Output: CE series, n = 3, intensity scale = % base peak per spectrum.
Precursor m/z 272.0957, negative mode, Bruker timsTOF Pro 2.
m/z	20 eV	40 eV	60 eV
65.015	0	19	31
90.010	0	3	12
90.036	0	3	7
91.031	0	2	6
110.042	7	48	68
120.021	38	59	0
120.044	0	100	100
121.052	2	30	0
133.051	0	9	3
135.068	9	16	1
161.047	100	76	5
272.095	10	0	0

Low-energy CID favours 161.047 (C7H5N4O-), whereas high-energy CID favours 120.044 (C7H6NO-).
1. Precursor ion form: [M-H]-
2. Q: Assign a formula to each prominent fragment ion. 161.047 C7H5N4O-; 135.068 C6H7N4-; 121.052 C5H5N4-; 120.044 C7H6NO-; 110.042 C6H5FN-; 90.010 C4N3-
3. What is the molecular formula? C13H12FN5O
4. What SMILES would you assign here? Cc1nn(CC(=O)Nc2ccc(F)cc2)c(N)c1C#N
